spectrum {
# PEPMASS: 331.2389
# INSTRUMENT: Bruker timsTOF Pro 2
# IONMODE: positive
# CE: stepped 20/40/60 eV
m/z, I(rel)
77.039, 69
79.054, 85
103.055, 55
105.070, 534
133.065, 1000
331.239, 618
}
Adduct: [M+H]+
Fragments: 133.065 C9H9O+; 105.070 C8H9+; 103.055 C8H7+; 79.054 C6H7+; 77.039 C6H5+
Formula: C20H30N2O2
Rdbe: 7
Groups: amide, tertiary amine, benzene ring, piperidine, morpholine
Smiles: Cc1cccc(C(=O)N2CCC(CCN3CCOCC3)CC2)c1C
